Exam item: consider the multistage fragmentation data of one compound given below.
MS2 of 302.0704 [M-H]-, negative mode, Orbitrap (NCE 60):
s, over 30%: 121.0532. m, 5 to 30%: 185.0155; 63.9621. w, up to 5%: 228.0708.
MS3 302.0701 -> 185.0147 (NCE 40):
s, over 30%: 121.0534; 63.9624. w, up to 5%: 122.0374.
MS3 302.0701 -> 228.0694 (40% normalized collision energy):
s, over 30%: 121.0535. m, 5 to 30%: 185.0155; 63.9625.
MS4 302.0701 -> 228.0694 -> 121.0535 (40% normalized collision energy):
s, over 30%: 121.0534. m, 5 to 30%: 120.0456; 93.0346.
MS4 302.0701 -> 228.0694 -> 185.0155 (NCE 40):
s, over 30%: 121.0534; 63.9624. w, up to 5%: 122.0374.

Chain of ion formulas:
C12H16NO6S- -(C5H9O3)-> C7H7NO3S-
C12H16NO6S- -(C2H2O3)-> C10H14NO3S- -(C3H7)-> C7H7NO3S-
1. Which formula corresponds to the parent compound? C12H17NO6S
2. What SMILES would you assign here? Cc1cc(S(=O)(=O)NOCC(=O)O)ccc1OC(C)C
